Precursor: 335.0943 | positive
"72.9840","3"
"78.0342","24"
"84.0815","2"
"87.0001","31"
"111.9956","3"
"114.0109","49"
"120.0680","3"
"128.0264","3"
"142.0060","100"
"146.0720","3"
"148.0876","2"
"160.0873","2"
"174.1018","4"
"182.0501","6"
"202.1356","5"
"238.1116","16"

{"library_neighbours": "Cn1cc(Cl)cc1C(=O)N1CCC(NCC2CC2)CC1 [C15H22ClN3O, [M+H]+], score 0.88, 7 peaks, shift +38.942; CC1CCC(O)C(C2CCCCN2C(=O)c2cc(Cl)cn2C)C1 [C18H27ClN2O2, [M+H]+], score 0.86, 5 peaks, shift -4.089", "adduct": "[M+H]+", "candidate_formulas": "C12H19ClN4O3S (+1.2 ppm), C12H18F4O4S (+2.5 ppm), C11H23ClO7S (+5.2 ppm), C10H18ClF3N4OS (+8.5 ppm); 93 CHNOPSFCl formulas within 10 ppm", "formula": "C12H19ClN4O3S", "precursor_ion": "C12H20ClN4O3S+", "diagnostic_ions": "84.0815 = tetrahydropyridinium (piperidine type)", "groups": "amide, sulfonamide, piperidine, aryl chloride", "smiles": "C1CCCC(CNS(N)(=O)=O)N1C(=O)c1cc(Cl)cn1C", "instrument": "Bruker timsTOF Pro 2", "collision_energy": "60 eV", "ccs": "172.1"}
